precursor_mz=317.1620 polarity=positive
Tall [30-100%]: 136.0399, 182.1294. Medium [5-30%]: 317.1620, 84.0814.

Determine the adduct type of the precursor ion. [M+H]+. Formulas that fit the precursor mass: C16H20N4O3 (+3.7 ppm), C11H20F4N4O2 (+7.9 ppm), C21H20N2O (-9.0 ppm); 35 CHNOPSFCl formulas within 10 ppm. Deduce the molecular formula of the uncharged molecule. C16H20N4O3. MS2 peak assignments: 182.1294 C9H16N3O+; 136.0399 C7H6NO2+; 84.0814 C5H10N+. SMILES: Cc1nc(O)ccc1C(=O)NC1CCCC1Oc1cnn(C)c1. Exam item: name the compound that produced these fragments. 6-hydroxy-2-methyl-N-[(1S,2R)-2-[(1-methyl-1H-pyrazol-4-yl)oxy]cyclopentyl]pyridine-3-carboxamide. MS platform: Bruker timsTOF Pro 2. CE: 20 eV.
